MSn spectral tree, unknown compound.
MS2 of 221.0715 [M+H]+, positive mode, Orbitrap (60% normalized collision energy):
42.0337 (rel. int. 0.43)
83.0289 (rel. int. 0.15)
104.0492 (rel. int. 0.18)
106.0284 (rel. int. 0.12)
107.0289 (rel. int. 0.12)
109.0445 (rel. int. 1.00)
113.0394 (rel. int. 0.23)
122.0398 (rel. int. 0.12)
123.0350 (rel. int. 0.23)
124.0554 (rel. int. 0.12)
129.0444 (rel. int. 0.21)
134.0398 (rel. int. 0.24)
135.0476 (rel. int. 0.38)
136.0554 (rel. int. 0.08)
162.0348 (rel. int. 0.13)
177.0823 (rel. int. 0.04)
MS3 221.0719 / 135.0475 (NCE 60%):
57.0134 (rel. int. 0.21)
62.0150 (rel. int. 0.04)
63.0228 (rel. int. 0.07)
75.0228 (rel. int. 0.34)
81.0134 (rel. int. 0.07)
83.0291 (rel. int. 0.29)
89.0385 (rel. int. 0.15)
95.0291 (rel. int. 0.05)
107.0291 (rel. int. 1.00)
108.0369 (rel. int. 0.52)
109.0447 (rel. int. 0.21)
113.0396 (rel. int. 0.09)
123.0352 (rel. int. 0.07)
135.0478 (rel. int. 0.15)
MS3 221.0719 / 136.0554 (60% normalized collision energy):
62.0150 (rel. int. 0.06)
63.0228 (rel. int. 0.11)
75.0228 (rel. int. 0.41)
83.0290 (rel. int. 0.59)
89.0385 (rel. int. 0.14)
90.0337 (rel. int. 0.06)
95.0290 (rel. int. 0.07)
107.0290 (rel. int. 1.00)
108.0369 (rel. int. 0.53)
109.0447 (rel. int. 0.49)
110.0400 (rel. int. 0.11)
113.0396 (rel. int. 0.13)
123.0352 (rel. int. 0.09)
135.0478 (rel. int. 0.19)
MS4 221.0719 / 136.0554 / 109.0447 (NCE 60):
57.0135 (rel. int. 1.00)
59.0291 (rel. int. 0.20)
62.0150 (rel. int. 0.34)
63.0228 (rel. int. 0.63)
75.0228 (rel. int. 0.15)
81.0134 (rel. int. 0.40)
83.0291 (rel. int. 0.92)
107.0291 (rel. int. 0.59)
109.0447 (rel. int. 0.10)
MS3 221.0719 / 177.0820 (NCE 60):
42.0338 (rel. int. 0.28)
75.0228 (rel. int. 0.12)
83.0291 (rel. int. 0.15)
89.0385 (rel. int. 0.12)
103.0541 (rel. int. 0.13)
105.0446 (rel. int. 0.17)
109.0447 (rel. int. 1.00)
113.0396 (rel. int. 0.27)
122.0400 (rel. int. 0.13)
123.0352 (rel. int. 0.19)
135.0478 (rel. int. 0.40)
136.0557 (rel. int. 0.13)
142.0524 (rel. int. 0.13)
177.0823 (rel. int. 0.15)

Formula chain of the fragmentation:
C11H10FN2O2+, minus CO2 gives C10H10FN2+
Question: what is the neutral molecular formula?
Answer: C11H9FN2O2
Question: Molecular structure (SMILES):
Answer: Cc1nn(-c2ccc(F)cc2)cc1C(=O)O
